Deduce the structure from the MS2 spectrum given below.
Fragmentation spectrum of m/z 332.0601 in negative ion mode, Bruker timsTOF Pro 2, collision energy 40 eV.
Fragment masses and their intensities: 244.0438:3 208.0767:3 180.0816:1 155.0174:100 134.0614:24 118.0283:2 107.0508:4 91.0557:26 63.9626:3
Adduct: [M-H]-
Neutral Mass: 333.0671
Precursor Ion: C16H14NO5S-
Fragments: 244.0438 C13H10NO2S-, 155.0174 C7H7O2S-, 134.0614 C8H8NO-, 107.0508 C7H7O-, 91.0557 C7H7-, 63.9626 O2S-
Formula: C16H15NO5S
Rdbe: 10
Groups: carboxylic acid, aniline nitrogen, sulfonamide, benzene ring
Smiles: c1cc(S(=O)(=O)N2CCOc3ccccc32)c(C(=O)O)cc1C
Name: 2-(3,4-dihydro-2H-1,4-benzoxazine-4-sulfonyl)-5-methylbenzoic acid
